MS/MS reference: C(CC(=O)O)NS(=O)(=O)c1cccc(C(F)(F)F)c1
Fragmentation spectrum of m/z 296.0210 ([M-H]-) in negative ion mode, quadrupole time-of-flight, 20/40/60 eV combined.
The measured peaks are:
296.0204:14 224.0004:100 161.0216:3 160.0381:51 120.0251:6
Ion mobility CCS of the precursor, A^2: 220.4
